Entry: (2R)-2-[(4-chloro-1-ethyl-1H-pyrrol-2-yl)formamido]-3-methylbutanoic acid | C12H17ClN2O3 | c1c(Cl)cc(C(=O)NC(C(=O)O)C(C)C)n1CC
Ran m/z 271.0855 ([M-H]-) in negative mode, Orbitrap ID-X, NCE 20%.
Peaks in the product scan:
271.0851, 100 "C12H16ClN2O3-" / 99.9955, 45 "C4H3ClN-" / 199.0638, 29 "C9H12ClN2O-" / 227.0951, 14 "C11H16ClN2O-"
